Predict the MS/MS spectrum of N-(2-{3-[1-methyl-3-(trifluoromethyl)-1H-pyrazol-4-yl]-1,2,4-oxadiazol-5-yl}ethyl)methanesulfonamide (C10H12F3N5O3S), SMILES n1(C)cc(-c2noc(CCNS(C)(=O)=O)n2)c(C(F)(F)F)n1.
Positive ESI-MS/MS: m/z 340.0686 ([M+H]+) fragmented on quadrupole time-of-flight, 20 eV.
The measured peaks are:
strong (>30%): 108.0118 150.0227 191.0543 [C6H6F3N4+]
medium (5-30%): 181.0526 225.0589 300.0569 [C10H11FN5O3S+] 320.0628 [C10H12F2N5O3S+] 340.0700 [C10H13F3N5O3S+]
Ion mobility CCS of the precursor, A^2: 166.3
